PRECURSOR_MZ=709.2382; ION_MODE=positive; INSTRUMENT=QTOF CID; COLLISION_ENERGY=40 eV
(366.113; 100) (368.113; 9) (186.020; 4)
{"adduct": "[2M+Na]+", "formula": "C19H21NO3S", "smiles": "C1C(C(=O)NC(C)(c2ccccc2)c2ccccc2)CCS1(=O)=O"}
